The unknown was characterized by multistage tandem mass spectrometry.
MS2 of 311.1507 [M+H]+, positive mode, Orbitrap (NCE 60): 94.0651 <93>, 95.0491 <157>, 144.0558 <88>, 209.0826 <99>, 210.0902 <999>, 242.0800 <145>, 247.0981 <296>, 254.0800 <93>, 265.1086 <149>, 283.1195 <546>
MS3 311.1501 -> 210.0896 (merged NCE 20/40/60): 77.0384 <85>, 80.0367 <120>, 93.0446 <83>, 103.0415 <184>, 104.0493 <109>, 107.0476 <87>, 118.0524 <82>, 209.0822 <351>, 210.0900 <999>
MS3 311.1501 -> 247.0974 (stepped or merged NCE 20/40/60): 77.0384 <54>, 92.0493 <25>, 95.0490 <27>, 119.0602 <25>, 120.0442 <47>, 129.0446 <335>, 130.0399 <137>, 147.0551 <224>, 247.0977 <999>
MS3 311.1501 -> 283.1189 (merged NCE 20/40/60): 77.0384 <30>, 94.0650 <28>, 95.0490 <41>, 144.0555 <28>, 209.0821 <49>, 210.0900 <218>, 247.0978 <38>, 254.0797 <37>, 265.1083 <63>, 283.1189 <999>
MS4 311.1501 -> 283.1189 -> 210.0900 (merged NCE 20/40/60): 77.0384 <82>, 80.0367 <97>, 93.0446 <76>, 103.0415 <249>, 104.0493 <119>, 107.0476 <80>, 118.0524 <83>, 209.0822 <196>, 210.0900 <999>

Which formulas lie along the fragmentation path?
C17H19N4O2+ -(C5H9O2)-> C12H10N4+
C17H19N4O2+ -(C2H8O2)-> C15H11N4+
C17H19N4O2+ -(C2H4)-> C15H15N4O2+ -(C3H5O2)-> C12H10N4+
- What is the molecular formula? C17H18N4O2
- What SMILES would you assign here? O=C(OCC)c1cnc2nc(-c3ccccc3)nn2c1CCC
- Substance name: ethyl 2-phenyl-7-propyl[1,2,4]triazolo[1,5-a]pyrimidine-6-carboxylate
